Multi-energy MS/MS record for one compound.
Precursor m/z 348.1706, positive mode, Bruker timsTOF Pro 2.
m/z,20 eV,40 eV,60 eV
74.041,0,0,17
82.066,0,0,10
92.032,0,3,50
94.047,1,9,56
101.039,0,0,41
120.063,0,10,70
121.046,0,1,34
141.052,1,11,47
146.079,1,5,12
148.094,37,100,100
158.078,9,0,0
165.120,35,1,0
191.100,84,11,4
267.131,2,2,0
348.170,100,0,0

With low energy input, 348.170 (C16H22F4N3O+) is the prominent product ion; with high energy input, 148.094 (C7H12F2N+) is.
{"adduct": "[M+H]+", "fragments": "191.100 C8H13F2N2O+, 165.120 C7H15F2N2+, 148.094 C7H12F2N+, 146.079 C7H10F2N+, 120.063 C5H8F2N+, 94.047 C3H6F2N+, 92.032 C3H4F2N+, 82.066 C5H8N+", "formula": "C16H21F4N3O", "smiles": "O=C(NCCc1ccc(F)cc1F)NC1CCN(CC(F)F)CC1"}
